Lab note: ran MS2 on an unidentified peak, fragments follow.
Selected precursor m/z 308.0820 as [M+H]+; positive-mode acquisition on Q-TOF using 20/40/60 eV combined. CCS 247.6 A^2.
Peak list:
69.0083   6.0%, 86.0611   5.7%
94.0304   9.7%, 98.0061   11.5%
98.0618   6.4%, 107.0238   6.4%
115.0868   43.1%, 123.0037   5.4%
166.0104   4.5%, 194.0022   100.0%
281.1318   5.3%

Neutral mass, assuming [M+H]+: 308.0820 - 1.0073 = 307.0747 Da.
formula_candidates=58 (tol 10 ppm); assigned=C12H13N5O3S; error=+2.6 ppm; rdbe=9
Observed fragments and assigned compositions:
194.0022 C7H4N3O2S+, loss of C5H10N2O
115.0868 C5H11N2O+, loss of C7H3N3O2S
107.0238 C5H3N2O+, loss of C7H11N3O2S
98.0618 C5H8NO+, loss of C7H6N4O2S
94.0304 C5H4NO+, loss of C7H10N4O2S
86.0611 C4H8NO+, loss of C8H6N4O2S
69.0083 C2HN2O+, loss of C10H13N3O2S
Assigned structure C(N)(=O)C1CCN(C(=O)Nc2nnc(-c3ccco3)s2)C1; molecular formula C12H13N5O3S.
